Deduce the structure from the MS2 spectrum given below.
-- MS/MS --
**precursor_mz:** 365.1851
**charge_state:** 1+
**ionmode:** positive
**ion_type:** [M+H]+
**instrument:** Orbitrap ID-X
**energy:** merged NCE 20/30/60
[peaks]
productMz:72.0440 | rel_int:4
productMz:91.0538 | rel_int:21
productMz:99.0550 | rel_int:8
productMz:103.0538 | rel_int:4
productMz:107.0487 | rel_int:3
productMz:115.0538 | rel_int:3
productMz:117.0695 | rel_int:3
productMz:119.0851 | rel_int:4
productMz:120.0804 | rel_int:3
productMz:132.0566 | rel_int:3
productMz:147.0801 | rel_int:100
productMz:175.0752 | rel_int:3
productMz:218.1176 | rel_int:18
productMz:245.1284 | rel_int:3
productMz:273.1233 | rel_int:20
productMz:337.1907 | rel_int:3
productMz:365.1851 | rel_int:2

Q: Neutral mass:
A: 364.1787
Q: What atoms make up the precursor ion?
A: C22H25N2O3+
Q: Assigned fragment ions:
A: 273.1233 C15H17N2O3+; 147.0801 C10H11O+; 91.0538 C7H7+
Q: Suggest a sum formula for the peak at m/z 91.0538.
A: C7H7+
Q: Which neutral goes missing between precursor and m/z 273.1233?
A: C7H8
Q: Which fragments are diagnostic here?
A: 107.0487 = hydroxybenzyl; 91.0538 = benzyl/tropylium
Q: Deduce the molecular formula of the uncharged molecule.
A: C22H24N2O3
Q: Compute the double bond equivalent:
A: 12
Q: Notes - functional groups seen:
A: amide, lactam, methoxy, benzene ring, piperazine
Q: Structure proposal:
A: COc1ccc2c(c1)C(C(=O)N1CCNC(=O)C1c1ccccc1C)CC2
